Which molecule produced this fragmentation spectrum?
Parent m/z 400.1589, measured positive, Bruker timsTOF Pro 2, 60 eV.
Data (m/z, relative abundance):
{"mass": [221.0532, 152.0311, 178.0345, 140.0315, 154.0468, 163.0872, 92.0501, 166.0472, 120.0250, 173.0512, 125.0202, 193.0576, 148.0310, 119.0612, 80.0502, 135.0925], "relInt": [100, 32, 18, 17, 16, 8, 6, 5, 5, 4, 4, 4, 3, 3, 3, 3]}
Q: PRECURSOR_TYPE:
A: [M+H]+
Q: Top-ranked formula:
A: C20H19F2N5O2
Q: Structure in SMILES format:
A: c1ccc(F)c(-n2nc(C(=O)Nc3ccc(N4CCOCC4)cn3)cc2C)c1F
